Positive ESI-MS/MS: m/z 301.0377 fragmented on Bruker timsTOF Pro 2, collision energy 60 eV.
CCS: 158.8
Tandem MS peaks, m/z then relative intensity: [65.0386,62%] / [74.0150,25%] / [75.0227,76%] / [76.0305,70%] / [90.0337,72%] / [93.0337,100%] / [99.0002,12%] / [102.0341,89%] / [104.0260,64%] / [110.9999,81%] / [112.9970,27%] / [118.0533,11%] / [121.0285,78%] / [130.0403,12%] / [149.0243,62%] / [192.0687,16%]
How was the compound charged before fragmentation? [M+H]+. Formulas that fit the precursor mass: C15H9ClN2O3 (+0.8 ppm), C13H6ClFN6 (-7.4 ppm), C16H12O2S2 (+8.5 ppm), C8H3F3N8O2 (-8.9 ppm), C13H8ClF3N2O (+9.0 ppm); 70 CHNOPSFCl formulas within 10 ppm. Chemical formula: C15H9ClN2O3. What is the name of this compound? 2-[3-(2-chlorophenyl)-1,2,4-oxadiazol-5-yl]benzoic acid. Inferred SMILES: O=C(O)c1ccccc1-c1nc(-c2ccccc2Cl)no1.
